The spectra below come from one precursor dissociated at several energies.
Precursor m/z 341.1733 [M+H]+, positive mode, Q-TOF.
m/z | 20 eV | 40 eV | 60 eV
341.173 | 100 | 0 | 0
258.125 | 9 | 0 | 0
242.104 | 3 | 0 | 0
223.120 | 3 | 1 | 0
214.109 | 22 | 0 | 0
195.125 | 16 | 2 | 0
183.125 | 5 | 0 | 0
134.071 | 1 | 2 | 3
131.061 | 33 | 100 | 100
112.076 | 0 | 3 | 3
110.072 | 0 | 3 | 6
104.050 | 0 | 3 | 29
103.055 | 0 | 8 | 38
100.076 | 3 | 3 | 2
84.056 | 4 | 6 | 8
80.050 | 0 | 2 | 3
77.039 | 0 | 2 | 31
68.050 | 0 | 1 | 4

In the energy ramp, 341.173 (C17H21N6O2+) starts as the base peak and 131.061 (C8H7N2+) ends as it.
fragments	195.125 C9H15N4O+, 131.061 C8H7N2+, 104.050 C7H6N+, 77.039 C6H5+
formula	C17H20N6O2
smiles	COC1CC(c2nncn2C)N(C(=O)Cn2ncc3ccccc32)C1
